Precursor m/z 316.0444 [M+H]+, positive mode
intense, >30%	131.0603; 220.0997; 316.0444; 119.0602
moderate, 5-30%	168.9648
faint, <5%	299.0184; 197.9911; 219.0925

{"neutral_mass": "315.0371", "formula": "C15H14BrN3", "smiles": "Brc1ccc(CNCc2nc3ccccc3[nH]2)cc1", "instrument": "Orbitrap ID-X", "collision_energy": "20% (normalized)"}
